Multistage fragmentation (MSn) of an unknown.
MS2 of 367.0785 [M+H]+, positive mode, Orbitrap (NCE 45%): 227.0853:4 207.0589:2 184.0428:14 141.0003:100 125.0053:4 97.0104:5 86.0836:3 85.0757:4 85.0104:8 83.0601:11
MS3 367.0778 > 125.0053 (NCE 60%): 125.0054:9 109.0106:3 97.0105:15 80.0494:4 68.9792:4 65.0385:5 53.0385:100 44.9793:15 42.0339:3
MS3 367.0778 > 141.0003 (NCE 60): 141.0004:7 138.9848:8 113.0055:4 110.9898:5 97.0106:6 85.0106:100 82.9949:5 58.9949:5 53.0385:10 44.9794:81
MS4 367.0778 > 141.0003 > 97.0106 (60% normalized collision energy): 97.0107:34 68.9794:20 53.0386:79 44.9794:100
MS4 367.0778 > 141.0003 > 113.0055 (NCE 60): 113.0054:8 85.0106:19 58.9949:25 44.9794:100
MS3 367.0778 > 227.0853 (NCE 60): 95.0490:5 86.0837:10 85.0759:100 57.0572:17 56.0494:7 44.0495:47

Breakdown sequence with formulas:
C16H19N2O4S2+ -(C10H14N2O3S)-> C6H5OS+
C16H19N2O4S2+ -(C10H14N2O2S)-> C6H5O2S+ -(CO2)-> C5H5S+
C16H19N2O4S2+ -(C10H14N2O2S)-> C6H5O2S+ -(CO)-> C5H5OS+
C16H19N2O4S2+ -(C6H4O2S)-> C10H15N2O2S+
1. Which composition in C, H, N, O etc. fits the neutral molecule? C16H18N2O4S2
2. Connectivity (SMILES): O=C(O)c1sccc1CN1CCN(S(=O)(=O)c2ccccc2)CC1
